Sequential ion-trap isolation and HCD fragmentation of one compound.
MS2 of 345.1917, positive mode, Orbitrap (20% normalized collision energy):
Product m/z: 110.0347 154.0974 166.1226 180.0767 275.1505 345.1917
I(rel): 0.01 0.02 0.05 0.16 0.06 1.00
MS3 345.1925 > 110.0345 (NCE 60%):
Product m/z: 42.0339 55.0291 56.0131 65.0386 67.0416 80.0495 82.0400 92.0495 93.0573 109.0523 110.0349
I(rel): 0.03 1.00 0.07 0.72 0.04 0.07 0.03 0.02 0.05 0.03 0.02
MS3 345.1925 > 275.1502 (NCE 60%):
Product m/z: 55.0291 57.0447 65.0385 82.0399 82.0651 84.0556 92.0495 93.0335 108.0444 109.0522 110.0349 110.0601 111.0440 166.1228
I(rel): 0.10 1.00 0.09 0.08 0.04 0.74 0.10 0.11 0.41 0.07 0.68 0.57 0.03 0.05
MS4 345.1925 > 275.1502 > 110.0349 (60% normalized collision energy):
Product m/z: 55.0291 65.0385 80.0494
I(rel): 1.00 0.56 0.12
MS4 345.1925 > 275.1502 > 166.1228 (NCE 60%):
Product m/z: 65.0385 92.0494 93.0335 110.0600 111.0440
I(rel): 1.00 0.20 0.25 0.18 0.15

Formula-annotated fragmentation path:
C18H25N4O3+ -(C14H21NO2)-> C4H4N3O+
C18H25N4O3+ -(C4H6O)-> C14H19N4O2+ -(C10H15NO)-> C4H4N3O+
C18H25N4O3+ -(C4H6O)-> C14H19N4O2+ -(C4H3N3O)-> C10H16NO+
Question: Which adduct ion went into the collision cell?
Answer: [M+H]+
Question: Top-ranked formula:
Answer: C18H24N4O3
Question: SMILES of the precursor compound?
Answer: c1nn(C2CCOC2)cc1NC(=O)Nc1ccc(OCCCC)cc1
